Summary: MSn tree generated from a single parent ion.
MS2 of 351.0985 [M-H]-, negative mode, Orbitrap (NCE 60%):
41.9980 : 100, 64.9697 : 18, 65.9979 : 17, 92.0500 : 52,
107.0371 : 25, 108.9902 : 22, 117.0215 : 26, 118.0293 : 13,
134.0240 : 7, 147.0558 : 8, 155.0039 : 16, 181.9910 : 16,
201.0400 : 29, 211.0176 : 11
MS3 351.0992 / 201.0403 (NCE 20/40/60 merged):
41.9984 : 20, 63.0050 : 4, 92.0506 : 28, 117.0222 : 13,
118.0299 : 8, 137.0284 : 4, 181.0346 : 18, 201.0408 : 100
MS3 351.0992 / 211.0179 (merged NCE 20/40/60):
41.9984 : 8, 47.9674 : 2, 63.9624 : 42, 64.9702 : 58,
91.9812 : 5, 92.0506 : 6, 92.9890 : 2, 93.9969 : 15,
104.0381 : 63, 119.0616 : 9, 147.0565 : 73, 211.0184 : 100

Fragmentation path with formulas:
C14H18F3N2O3S-, minus C6H11F3 gives C8H7N2O3S-
Q: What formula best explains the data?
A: C14H19F3N2O3S
Q: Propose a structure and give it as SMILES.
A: CCCCN(C)S(=O)(=O)c1ccc(NC(=O)CC(F)(F)F)cc1
